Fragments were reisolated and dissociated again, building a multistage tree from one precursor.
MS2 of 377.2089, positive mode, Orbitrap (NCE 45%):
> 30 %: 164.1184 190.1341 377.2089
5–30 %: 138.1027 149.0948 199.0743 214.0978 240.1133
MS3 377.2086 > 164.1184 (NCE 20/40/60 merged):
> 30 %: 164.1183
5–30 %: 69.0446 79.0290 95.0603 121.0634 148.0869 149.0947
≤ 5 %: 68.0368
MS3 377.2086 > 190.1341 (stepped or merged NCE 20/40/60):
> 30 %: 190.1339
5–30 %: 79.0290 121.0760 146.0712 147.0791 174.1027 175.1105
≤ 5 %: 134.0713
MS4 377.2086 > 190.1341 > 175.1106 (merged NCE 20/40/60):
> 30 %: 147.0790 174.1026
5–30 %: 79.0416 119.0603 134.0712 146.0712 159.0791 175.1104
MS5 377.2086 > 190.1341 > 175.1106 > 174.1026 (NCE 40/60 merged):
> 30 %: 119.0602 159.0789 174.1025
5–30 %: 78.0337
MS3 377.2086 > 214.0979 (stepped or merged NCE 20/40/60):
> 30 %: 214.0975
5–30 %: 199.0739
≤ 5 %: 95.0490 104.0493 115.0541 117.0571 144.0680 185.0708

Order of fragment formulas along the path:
C21H25N6O+ -(C12H11N3O)-> C9H14N3+
C21H25N6O+ -(C10H9N3O)-> C11H16N3+ -(CH3)-> C10H13N3+ -(H)-> C10H12N3+
C21H25N6O+ -(C9H13N3)-> C12H12N3O+
Which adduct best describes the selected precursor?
[M+H]+
Chemical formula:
C21H24N6O
Annotated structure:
CC(C)c1nccc(N2CCN(c3cc(=O)[nH]nc3-c3ccccc3)CC2)n1
